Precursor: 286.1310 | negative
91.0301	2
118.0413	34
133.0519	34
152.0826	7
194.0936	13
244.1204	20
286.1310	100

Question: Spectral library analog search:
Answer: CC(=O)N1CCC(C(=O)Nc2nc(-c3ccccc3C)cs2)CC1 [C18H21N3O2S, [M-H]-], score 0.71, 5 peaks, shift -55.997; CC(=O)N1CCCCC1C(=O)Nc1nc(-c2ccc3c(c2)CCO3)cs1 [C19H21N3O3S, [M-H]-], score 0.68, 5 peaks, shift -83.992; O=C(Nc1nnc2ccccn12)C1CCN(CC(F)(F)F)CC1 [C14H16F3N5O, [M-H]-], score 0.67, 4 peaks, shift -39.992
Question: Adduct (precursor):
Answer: [M-H]-
Question: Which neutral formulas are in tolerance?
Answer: C14H17N5O2 (+0.2 ppm), C10H22FNO7 (+0.9 ppm), C14H25NOS2 (+1.8 ppm), C8H19F2N5O4 (-7.8 ppm), C12H16F3N5 (+8.7 ppm); 19 CHNOPSFCl formulas within 10 ppm
Question: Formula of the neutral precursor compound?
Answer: C14H17N5O2
Question: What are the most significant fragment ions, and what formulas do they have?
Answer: 244.1204 C12H14N5O-, 133.0519 C6H5N4-, 118.0413 C6H4N3-
Question: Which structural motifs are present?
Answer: amide, pyridine, piperidine
Question: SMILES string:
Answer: CC(=O)N1CCC(C(=O)Nc2nnc3ccccn23)CC1
Question: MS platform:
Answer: Bruker timsTOF Pro 2
Question: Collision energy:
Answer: stepped 20/40/60 eV
Question: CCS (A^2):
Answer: 171.3
